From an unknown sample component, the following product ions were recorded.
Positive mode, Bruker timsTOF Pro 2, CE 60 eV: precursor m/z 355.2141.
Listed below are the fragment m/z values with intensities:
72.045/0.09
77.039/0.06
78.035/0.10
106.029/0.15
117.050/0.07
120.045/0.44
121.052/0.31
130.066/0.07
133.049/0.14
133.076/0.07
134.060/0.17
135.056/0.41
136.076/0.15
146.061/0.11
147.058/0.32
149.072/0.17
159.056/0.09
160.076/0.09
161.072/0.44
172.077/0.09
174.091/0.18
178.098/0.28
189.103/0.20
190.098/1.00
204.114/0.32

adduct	[M+H]+
formula	C20H26N4O2
smiles	C1C(CNc2ccc(C(=O)N(C)C)cn2)CCN1c1ccccc1OC
